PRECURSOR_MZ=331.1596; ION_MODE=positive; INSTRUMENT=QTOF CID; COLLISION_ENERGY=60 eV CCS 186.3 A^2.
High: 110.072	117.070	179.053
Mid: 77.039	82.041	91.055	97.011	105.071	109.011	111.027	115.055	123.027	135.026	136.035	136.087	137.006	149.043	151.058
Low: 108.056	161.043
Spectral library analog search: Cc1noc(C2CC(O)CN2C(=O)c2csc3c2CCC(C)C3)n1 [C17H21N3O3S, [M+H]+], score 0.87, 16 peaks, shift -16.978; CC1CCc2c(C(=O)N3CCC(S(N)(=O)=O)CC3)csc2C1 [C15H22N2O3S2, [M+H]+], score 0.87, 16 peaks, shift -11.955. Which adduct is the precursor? [M+H]+. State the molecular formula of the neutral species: C17H22N4OS. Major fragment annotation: 179.053 C10H11OS+, 151.058 C9H11S+, 149.043 C9H9S+, 136.035 C8H8S+, 123.027 C7H7S+, 111.027 C6H7S+, 110.072 C5H8N3+, 97.011 C5H5S+. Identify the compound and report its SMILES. CC1CCc2c(C(=O)NC(C)c3nnc4n3CCC4)csc2C1.
